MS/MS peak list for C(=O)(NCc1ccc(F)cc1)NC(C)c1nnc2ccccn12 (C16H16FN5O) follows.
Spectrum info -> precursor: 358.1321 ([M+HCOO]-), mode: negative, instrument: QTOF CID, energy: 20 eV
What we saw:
**tall, >30%** 312.1272 [C16H15FN5O-]
**medium, 5-30%** 193.0790 [C10H10FN2O-]	118.0420	187.0626 [C9H7N4O-]	150.0356 [C8H5FNO-]
**short, <5%** 161.0843	122.0414 [C7H5FN-]
Ion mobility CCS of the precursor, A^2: 181.1
